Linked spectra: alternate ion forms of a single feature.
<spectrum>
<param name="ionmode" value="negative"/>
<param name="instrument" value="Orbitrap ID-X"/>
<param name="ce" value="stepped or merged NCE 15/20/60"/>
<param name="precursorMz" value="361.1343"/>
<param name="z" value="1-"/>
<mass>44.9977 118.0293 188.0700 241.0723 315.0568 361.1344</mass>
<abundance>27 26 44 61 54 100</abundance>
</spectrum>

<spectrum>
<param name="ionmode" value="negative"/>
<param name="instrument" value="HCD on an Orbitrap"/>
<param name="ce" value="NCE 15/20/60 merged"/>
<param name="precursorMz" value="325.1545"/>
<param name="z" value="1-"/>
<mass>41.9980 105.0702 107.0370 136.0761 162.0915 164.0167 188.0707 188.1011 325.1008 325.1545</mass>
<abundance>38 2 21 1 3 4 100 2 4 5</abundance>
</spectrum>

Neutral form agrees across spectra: 326.1649 from 361.1343 as [M+Cl]-; 326.1618 from 325.1545 as [M-H]-.
1. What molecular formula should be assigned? C19H22N2O3
2. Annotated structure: CCOc1ccc(NC(=O)NCC2(O)Cc3ccccc3C2)cc1
